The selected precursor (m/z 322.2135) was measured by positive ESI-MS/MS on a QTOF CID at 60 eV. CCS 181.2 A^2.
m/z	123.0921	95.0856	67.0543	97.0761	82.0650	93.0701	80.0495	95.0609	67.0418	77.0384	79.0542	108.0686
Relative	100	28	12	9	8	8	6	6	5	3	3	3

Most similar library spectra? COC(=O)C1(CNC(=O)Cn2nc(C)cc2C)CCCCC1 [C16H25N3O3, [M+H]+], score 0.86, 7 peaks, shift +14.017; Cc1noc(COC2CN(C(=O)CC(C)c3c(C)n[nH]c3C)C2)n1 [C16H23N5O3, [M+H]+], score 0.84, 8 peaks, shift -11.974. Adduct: [M+H]+. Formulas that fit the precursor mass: C14H28FN3O4 (-0.5 ppm), C17H27N3O3 (+3.1 ppm), C15H24FN7 (-4.7 ppm); 15 CHNOPSFCl formulas within 10 ppm. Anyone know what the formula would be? C17H27N3O3. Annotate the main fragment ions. 123.0921 C7H11N2+; 97.0761 C5H9N2+; 95.0856 C7H11+; 82.0650 C5H8N+; 67.0543 C5H7+. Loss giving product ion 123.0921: C10H17NO3. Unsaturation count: 6. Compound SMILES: COC(=O)C1CCCCCC1NC(=O)C(C)n1nc(C)cc1C. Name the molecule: methyl 2-[2-(3,5-dimethyl-1H-pyrazol-1-yl)propanamido]cycloheptane-1-carboxylate.
